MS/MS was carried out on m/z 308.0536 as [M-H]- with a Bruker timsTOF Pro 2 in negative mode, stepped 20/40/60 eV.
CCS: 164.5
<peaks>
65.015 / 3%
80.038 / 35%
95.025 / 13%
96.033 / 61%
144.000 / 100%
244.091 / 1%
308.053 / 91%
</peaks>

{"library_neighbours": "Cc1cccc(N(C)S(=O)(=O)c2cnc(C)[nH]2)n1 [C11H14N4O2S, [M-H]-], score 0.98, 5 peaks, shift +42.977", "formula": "C13H15N3O2S2", "groups": "aniline nitrogen; sulfonamide; thioether; benzene ring; imidazole", "smiles": "Cc1ncc(S(=O)(=O)N2c3ccccc3SCC2C)[nH]1"}
